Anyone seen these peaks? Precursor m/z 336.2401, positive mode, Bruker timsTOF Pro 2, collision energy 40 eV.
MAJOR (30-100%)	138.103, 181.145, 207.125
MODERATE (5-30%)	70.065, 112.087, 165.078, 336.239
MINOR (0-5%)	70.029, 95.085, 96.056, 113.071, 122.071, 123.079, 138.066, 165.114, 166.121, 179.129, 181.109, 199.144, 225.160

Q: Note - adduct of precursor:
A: [M+H]+
Q: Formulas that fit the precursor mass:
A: C14H30FN5O3 (-1.3 ppm), C17H29N5O2 (+2.1 ppm), C16H34ClN3O2 (-3.4 ppm); 11 CHNOPSFCl formulas within 10 ppm
Q: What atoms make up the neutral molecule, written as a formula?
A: C17H29N5O2
Q: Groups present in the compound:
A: urea
Q: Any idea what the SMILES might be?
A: C1CN(C(=O)NCC2CC(C)(C)CO2)C(C)c2nnc(C(C)C)n21
